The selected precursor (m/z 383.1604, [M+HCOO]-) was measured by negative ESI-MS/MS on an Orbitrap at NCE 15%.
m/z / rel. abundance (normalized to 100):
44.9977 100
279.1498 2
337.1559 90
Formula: C20H22N2O3
Smiles: Cc1ccccc1OCC(=O)NCC1CC(=O)N(c2ccccc2)C1
